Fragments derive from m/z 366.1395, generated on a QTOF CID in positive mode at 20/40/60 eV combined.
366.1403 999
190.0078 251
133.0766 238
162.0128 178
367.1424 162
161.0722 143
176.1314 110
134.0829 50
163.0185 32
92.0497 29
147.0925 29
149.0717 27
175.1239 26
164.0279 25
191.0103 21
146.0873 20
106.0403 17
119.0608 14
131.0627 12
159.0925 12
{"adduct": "[M+H]+", "candidate_formulas": "C15H22ClF2N3O3 (+1.2 ppm), C19H19N5OS (+3.3 ppm), C15H19N5O6 (-3.6 ppm), C11H20F5N5OS (+3.7 ppm), C10H25ClFN5O4S (+6.1 ppm); 88 CHNOPSFCl formulas within 10 ppm", "formula": "C19H19N5OS", "fragments": "190.0078 C8H4N3OS+; 176.1314 C11H16N2+; 162.0128 C7H4N3S+; 161.0722 C9H9N2O+; 133.0766 C8H9N2+", "rdbe": "13", "smiles": "CC1CN(C)c2ccccc2N(C(=O)c2cnc(-c3ncccn3)s2)C1"}
